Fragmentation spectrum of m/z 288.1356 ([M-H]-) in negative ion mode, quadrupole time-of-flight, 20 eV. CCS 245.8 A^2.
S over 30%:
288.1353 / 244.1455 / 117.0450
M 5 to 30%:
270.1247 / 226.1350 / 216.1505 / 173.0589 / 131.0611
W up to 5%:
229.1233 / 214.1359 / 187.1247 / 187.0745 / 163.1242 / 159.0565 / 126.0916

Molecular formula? C15H19N3O3. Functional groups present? carboxylic acid; amide; pyridine; imidazole. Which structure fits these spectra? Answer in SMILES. CC(C)(C)CN(CC(=O)O)C(=O)c1cn2ccccc2n1.
